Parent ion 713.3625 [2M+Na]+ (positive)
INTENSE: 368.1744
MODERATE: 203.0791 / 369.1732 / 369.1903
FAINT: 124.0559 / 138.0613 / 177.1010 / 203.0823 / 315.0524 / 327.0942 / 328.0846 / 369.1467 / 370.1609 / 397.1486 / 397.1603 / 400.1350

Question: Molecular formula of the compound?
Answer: C19H24FN3O2
Question: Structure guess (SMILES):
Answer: O=C1CC(NC(=O)NC2(c3cccc(F)c3)CCC2)CN1C1CC1C
Question: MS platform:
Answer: Bruker timsTOF Pro 2
Question: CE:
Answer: 60 eV
Question: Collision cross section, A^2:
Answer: 259.4
